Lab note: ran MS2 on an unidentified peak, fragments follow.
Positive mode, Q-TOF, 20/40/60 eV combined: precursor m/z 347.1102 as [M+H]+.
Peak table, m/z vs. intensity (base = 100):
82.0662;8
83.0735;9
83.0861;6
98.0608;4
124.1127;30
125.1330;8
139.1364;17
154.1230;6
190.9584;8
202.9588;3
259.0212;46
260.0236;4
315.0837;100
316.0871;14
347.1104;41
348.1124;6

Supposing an [M+H]+ ion, M works out to 347.1102 - 1.0073 = 346.1029 Da.
Taking C14H22N2O4S2 from the 94 candidates at 10 ppm (+2.4 ppm error, RDBE 5).
Fragment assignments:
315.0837 C13H19N2O3S2+, loss of methanol (CH4O)
259.0212 C9H11N2O3S2+, loss of C5H12O
139.1364 C9H17N+, loss of C5H6NO4S2
124.1127 C8H14N+, loss of C6H9NO4S2
83.0735 C5H9N+, loss of C9H14NO4S2
Fragment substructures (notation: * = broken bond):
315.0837 *C(=O)c1ncsc1S(=O)(=O)N1CCCC(C(C)(C)C)C1
259.0212 *C(=O)c1ncsc1S(=O)(=O)N1CCCC(*)C1
139.1364 *N1CCCC(C(C)(C)C)C1
83.0735 *C1CCCN(*)C1
Annotation: COC(=O)c1ncsc1S(=O)(=O)N1CCCC(C(C)(C)C)C1, C14H22N2O4S2
